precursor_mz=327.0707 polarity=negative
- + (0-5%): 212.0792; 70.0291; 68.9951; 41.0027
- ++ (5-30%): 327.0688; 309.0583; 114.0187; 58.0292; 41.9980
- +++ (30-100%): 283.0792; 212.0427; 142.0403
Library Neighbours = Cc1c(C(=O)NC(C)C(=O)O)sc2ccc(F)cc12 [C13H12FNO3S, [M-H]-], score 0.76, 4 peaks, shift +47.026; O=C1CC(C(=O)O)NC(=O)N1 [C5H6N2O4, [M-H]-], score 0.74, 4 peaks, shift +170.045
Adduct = [M-H]-
Formula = C13H11F3N4O3
Neutral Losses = CO2 (carbon dioxide) to 283.0792
Groups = carboxylic acid; amide; benzene ring; pyrimidine; trifluoromethyl
Name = 3-carbamoyl-2-{[2-(trifluoromethyl)quinazolin-4-yl]amino}propanoic acid
Smiles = NC(=O)CC(Nc1nc(C(F)(F)F)nc2ccccc12)C(=O)O
Instrument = Orbitrap ID-X
Collision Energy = NCE 20/30/60 merged
